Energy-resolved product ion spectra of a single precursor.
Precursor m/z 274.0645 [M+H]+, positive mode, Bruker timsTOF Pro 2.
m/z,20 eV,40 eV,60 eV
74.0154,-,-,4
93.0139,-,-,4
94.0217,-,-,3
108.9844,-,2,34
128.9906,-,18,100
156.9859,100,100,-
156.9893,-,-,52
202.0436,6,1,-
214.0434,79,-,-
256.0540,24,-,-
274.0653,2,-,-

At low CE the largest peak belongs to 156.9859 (C7H3ClFO+); by high CE, 128.9906 (C6H3ClF+) is largest.
fragments: 256.0540 C12H12ClFNO2+; 214.0434 C10H10ClFNO+; 156.9859 C7H3ClFO+; 128.9906 C6H3ClF+; 108.9844 C6H2Cl+
formula: C12H13ClFNO3
smiles: O=C(c1cc(Cl)ccc1F)N(CC)CCC(=O)O
